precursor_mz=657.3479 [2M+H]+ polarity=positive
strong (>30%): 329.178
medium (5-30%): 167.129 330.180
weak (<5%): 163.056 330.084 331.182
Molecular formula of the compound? C18H21FN4O. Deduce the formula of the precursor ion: C36H43F2N8O2+. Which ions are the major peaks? 329.178 C18H22FN4O+; 167.129 C8H15N4+; 163.056 C10H8FO+. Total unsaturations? 10. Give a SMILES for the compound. CC(C)c1nnc2n1CCN(C(=O)C1CC1c1ccc(F)cc1)C2. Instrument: Bruker timsTOF Pro 2. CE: 20/40/60 eV combined. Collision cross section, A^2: 251.2.
